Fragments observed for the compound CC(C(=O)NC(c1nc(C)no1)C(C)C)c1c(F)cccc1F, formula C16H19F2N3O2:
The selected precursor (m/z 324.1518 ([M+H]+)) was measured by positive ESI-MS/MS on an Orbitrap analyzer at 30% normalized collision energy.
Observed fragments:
72.080=0.572;139.086=0.072;141.051=1.000;156.113=0.033;207.033=0.025
